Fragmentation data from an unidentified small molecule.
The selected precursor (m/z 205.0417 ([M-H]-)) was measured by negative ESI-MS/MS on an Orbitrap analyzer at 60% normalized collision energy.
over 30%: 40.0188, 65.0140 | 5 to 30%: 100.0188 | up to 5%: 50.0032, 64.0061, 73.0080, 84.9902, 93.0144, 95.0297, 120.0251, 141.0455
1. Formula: C10H7FN2O2
2. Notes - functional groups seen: carboxylic acid; benzene ring; pyrazole; aryl fluoride
3. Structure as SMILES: c1c(-c2ccc(F)cc2)n[nH]c1C(=O)O
